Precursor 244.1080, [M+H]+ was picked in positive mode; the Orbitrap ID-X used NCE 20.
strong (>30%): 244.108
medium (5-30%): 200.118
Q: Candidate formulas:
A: C13H13N3O2 (-0.2 ppm), C5H15ClFN7O (-1.4 ppm), C7H19Cl2N5 (-4.2 ppm), C10H14FN3O3 (-4.9 ppm); 7 CHNOPSFCl formulas within 5 ppm
Q: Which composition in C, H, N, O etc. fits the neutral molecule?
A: C13H13N3O2
Q: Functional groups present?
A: carboxylic acid; benzene ring; pyrrolidine; pyrimidine
Q: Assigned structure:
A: O=C(O)C1CCCN1c1ncnc2ccccc12
